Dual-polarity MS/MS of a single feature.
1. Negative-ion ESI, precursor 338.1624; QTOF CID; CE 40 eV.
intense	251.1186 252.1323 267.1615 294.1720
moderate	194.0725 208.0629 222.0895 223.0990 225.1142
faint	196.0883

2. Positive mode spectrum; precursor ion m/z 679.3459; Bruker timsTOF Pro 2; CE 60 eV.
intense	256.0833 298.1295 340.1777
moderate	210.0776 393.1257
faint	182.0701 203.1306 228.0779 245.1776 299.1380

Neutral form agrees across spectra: 339.1697 from 338.1624 as [M-H]-; 339.1693 from 679.3459 as [2M+H]+.
Candidate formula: C18H21N5O2. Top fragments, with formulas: from the [M-H]- precursor, 294.1720 C17H20N5-, 208.0629 C11H6N5-, 196.0883 C12H10N3-, 194.0725 C12H8N3-. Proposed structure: CCCn1nccc1C=Cc1cc(C(=O)O)c2cnn(C(C)C)c2n1.
